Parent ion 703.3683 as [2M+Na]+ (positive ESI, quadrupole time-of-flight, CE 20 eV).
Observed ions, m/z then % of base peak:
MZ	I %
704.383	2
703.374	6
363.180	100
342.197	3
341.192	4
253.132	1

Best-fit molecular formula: C19H24N4O2. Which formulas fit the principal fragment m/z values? 363.180 C19H24N4NaO2+. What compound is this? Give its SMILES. O=C(NC1CCCCC1)c1ccc(NCc2noc(C3CC3)n2)cc1. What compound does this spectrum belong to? N-cyclohexyl-4-{[(5-cyclopropyl-1,2,4-oxadiazol-3-yl)methyl]amino}benzamide.
